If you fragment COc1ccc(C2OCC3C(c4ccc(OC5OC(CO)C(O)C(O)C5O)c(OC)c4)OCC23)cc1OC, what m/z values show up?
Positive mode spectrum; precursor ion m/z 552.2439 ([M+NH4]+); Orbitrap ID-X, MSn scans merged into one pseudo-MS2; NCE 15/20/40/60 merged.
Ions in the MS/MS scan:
strong (>30%): 189.0908 175.0753 174.0674 249.1120 137.0594 115.0541 235.0965
medium (5-30%): 355.1543 151.0750 159.0439 131.0490 201.0908 160.0517 187.0752 158.0724 219.1016
